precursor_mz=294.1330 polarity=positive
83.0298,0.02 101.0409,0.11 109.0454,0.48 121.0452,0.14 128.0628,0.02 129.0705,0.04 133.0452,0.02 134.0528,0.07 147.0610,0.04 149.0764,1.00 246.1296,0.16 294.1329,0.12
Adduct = [M+H-H2O]+
Formula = C16H22FNO2S
Neutral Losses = CH4S (methanethiol) to 246.1296
Diagnostic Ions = 109.0454 = fluorobenzyl
Smiles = CSCC(C)(O)CNC(=O)C1(c2cccc(F)c2)CCC1
Instrument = Bruker timsTOF Pro 2
Collision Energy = 20/40/60 eV combined
